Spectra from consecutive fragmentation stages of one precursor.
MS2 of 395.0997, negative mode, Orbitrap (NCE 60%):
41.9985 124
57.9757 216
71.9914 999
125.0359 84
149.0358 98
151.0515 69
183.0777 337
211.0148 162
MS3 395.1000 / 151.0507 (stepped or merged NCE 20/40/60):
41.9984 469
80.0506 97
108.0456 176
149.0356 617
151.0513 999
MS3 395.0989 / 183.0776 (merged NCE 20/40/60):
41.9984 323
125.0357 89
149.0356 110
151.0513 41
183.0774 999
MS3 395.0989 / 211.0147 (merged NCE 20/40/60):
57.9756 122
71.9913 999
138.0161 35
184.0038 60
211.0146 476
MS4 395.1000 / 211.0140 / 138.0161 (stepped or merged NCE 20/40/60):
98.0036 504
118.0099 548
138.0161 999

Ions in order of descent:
C17H17F2N4O3S-, minus C10H10F2N2OS gives C7H7N2O2-
C17H17F2N4O3S-, minus C9H6F2N2S gives C8H11N2O3-
C17H17F2N4O3S-, minus C8H12N2O3 gives C9H5F2N2S-
ADDUCT	[M-H]-
FORMULA	C17H18F2N4O3S
SMILES	COC1CC(C(N)=O)N(CC(=O)Nc2nc(-c3ccc(F)c(F)c3)cs2)C1
